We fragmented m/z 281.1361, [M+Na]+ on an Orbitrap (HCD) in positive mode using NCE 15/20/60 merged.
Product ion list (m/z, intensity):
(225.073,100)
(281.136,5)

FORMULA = C13H22O5
SMILES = C#CCOCCOCCOCC(=O)OC(C)(C)C
NAME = PROPARGYL-PEG2-CH2CO2TBU
